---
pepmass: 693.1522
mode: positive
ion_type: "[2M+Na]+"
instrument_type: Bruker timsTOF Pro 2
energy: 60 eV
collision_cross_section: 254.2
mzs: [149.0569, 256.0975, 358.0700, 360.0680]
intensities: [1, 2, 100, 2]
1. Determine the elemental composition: C14H16F3NO3S
2. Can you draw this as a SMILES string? CS(=O)(=O)CCNC(=O)C1(c2cccc(C(F)(F)F)c2)CC1
3. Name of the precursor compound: N-(2-methanesulfonylethyl)-1-[3-(trifluoromethyl)phenyl]cyclopropane-1-carboxamide
